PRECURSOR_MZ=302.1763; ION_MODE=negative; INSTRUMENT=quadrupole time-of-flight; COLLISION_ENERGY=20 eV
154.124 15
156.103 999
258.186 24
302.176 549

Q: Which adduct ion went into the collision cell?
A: [M-H]-
Q: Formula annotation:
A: C18H25NO3
Q: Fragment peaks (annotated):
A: 156.103 C8H14NO2-
Q: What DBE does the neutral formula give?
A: 7
Q: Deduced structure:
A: O=C(O)CCC1CCCCN1C(=O)CCCc1ccccc1
